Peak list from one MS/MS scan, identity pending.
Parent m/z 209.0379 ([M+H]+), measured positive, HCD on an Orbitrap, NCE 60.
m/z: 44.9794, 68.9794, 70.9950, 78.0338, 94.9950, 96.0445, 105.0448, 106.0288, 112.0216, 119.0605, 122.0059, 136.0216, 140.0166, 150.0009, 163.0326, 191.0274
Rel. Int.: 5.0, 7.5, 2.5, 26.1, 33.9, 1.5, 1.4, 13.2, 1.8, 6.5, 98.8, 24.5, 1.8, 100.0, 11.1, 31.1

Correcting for [M+H]+, the parent compound comes out at 209.0379 - 1.0073 = 208.0306 Da.
Even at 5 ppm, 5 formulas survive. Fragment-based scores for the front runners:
C9H8N2O2S -0.1 ppm, 100%
C7H2F2N6 -1.3 ppm, 7%
C8H10ClFO3 +1.8 ppm, 8%
C9H5F5 -2.5 ppm, 0%
m/z 78.0338 unexplained by C8H10ClFO3; explained by C9H8N2O2S as C5H4N+.
Formula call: C9H8N2O2S | -0.1 ppm | RDBE 7
Peak-by-peak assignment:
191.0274 C9H7N2OS+, loss of water (H2O)
163.0326 C8H7N2S+, loss of formic acid (or H2O + CO) (CH2O2)
78.0338 C5H4N+, loss of C4H5NO2S
68.9794 C3HS+, loss of C6H8N2O2
Portions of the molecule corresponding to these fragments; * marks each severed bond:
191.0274 *C(=O)c1c[nH]cc1-c1csc(C)n1
163.0326 *c1c[nH]cc1-c1csc(C)n1
Identification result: 4-(2-methyl-1,3-thiazol-4-yl)-1H-pyrrole-3-carboxylic acid (C9H8N2O2S) with SMILES Cc1nc(-c2c[nH]cc2C(=O)O)cs1.
Some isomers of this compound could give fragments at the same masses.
